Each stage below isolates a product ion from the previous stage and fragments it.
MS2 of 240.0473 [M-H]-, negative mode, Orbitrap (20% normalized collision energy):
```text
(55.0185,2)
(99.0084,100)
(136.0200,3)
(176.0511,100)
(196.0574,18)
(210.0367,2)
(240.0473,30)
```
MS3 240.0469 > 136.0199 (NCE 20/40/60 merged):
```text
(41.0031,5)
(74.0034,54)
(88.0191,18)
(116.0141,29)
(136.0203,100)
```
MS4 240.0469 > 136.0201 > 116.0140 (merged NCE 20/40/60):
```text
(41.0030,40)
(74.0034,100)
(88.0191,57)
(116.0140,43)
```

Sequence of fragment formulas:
C11H8F2NO3- -(C4H5FO2)-> C7H3FNO- -(FH)-> C7H2NO-
formula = C11H9F2NO3
name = 1-(2,6-difluorophenyl)-5-oxopyrrolidine-3-carboxylic acid
smiles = O=C(O)C1CC(=O)N(c2c(F)cccc2F)C1
